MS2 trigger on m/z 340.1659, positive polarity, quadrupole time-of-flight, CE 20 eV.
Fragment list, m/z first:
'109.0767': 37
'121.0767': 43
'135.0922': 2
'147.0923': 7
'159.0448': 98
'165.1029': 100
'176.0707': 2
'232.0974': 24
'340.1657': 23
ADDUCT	[M+H]+
FORMULA	C19H21N3O3
SMILES	c1cc(C(=O)NC2CCOC(c3ccnn3C)C2)ccc1OCC#C
NAME	N-[2-(1-methyl-1H-pyrazol-5-yl)oxan-4-yl]-4-(prop-2-yn-1-yloxy)benzamide
